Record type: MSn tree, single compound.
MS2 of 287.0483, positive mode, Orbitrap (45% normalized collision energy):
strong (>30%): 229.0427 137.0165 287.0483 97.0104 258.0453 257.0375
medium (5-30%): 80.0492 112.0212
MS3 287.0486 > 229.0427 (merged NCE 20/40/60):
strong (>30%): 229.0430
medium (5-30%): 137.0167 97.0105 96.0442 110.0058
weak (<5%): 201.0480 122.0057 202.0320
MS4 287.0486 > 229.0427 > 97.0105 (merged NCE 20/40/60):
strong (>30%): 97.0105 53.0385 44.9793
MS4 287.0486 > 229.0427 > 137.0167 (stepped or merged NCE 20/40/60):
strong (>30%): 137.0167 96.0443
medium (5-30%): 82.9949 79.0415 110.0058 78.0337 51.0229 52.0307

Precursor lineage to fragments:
C14H11N2O3S+ -(C2H2O2)-> C12H9N2OS+ -(C6H4O)-> C6H5N2S+
Give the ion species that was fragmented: [M+H]+. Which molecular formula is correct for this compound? C14H10N2O3S. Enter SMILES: c1cc(-c2csc(Nc3ccc4c(c3)OCO4)n2)co1.
